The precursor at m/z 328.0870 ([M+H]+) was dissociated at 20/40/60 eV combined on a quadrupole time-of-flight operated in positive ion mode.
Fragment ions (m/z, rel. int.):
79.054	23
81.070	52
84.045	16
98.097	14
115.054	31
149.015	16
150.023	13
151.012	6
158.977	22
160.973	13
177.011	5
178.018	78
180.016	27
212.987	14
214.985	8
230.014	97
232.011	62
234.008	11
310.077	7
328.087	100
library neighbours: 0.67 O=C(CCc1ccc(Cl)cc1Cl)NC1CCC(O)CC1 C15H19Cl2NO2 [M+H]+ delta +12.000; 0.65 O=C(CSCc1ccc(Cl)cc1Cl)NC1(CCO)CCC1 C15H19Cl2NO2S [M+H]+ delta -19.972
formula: C16H19Cl2NO2
fragments: 230.014 C10H10Cl2NO+; 158.977 C7H5Cl2+; 115.054 C9H7+; 81.070 C6H9+; 79.054 C6H7+
smiles: C1CC(O)CCC1NC(=O)C1CC1c1ccc(Cl)cc1Cl
name: 2-(2,4-dichlorophenyl)-N-(4-hydroxycyclohexyl)cyclopropane-1-carboxamide
